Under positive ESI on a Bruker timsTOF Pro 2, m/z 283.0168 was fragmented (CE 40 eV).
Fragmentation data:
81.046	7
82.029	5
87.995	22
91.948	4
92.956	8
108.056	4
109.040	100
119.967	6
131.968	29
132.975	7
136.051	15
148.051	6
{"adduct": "[M+H]+", "neutral_mass": "282.0091", "formula": "C9H7ClN6OS", "groups": "pyrazole; thiazole; aryl chloride", "smiles": "c12nnn(Cc3ncc(Cl)s3)c(=O)c1cnn2C", "name": "3-[(5-chloro-1,3-thiazol-2-yl)methyl]-7-methyl-3H,4H,7H-pyrazolo[3,4-d][1,2,3]triazin-4-one"}
